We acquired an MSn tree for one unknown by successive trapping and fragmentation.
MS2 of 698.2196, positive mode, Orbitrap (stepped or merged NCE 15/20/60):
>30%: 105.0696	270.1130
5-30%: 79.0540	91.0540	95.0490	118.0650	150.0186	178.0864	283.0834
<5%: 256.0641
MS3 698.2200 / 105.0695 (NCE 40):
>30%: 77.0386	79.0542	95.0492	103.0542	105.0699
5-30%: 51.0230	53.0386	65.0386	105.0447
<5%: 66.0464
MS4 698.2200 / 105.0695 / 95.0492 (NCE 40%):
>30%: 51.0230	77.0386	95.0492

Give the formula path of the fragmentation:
C34H40N3O9S2+, minus C26H31N3O9S2 gives C8H9+
Ionized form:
[M+NH4]+
Which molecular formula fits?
C34H36N2O9S2
Name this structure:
PTP1B-IN-2
Annotated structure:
COC(=O)CN(c1ccc(CN(c2ccc(OCc3ccc(C)cc3)c(C(=O)OC)c2)S(=O)(=O)Cc2ccccc2)cc1)S(C)(=O)=O
